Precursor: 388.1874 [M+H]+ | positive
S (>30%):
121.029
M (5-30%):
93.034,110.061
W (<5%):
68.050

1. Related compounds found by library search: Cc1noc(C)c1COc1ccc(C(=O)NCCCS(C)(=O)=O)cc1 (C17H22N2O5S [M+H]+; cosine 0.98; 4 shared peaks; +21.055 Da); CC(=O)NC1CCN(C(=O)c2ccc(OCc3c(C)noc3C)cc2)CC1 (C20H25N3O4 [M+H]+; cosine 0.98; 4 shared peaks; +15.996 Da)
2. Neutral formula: C20H25N3O5
3. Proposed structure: COC(=O)N1CCC(NC(=O)c2ccc(OCc3c(C)noc3C)cc2)CC1
4. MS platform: Bruker timsTOF Pro 2
5. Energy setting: 60 eV
6. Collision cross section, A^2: 193.7
